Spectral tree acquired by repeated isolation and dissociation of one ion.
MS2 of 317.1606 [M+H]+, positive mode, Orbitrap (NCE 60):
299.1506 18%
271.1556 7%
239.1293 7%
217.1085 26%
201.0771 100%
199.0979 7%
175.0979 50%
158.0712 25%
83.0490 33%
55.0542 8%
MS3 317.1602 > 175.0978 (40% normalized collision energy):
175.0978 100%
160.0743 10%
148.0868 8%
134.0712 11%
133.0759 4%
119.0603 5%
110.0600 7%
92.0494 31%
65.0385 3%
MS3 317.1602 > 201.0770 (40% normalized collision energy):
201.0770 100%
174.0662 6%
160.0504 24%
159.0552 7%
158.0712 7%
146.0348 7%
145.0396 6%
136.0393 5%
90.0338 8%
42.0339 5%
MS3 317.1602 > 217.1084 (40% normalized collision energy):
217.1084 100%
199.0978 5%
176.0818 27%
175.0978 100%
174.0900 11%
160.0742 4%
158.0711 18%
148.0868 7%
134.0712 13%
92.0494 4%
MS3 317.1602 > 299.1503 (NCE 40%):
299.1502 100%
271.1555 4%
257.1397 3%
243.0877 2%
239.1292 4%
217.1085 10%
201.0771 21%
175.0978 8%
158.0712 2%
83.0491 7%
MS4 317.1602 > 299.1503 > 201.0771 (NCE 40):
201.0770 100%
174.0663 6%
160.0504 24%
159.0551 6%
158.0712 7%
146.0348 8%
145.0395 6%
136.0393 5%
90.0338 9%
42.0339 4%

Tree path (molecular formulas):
C16H21N4O3+ -(C7H10O3)-> C9H11N4+
C16H21N4O3+ -(C6H12O2)-> C10H9N4O+
C16H21N4O3+ -(C5H8O2)-> C11H13N4O+
C16H21N4O3+ -(H2O)-> C16H19N4O2+ -(C6H10O)-> C10H9N4O+
Question: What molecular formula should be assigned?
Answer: C16H20N4O3
Question: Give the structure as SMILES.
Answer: n1cn(C)c(-c2cccc(NC(=O)CC(C)(C)CC(=O)O)c2)n1
Question: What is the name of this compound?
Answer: 3,3-dimethyl-5-{[3-(4-methyl-4H-1,2,4-triazol-3-yl)phenyl]amino}-5-oxopentanoic acid
